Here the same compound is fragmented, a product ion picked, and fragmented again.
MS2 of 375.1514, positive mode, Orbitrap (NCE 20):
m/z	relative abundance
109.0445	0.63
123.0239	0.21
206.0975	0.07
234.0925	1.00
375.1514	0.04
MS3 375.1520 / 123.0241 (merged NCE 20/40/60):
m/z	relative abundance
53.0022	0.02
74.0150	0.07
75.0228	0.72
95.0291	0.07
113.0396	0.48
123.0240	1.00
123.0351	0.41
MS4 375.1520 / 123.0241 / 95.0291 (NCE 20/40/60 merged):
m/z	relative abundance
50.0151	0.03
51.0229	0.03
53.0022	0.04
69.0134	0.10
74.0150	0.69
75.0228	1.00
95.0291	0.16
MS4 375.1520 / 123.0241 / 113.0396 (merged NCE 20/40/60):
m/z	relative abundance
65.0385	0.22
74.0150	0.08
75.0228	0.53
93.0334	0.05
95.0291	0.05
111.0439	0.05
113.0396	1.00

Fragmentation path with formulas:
C20H21F2N2O3+, minus C13H17FN2O2 gives C7H4FO+, minus CO gives C6H4F+
Q: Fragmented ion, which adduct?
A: [M+H]+
Q: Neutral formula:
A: C20H20F2N2O3
Q: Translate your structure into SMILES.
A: O=C(NOCc1ccc(F)cc1)C1CCCN(C(=O)c2ccc(F)cc2)C1
